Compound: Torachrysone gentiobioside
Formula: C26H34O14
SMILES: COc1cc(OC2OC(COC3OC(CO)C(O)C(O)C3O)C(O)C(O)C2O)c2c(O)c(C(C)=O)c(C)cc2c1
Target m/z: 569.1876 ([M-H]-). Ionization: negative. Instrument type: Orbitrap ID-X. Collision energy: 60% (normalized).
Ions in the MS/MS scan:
215.036:44 230.059:999[C13H10O4-] 245.082:955[C14H13O4-]
